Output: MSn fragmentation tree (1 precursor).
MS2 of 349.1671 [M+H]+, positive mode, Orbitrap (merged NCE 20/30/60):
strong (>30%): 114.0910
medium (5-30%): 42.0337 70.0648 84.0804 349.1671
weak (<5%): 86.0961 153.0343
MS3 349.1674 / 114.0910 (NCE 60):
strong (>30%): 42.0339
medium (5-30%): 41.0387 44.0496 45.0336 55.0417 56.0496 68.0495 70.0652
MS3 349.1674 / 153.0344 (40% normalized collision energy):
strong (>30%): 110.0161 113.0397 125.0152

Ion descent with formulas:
C17H22FN4O3+, minus C11H10FN3O2 gives C6H12NO+
C17H22FN4O3+, minus C9H16N4O gives C8H6FO2+
{"formula": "C17H21FN4O3", "smiles": "COc1ccc(F)cc1C(=O)Nc1cnn(CCN2CCOCC2)c1"}
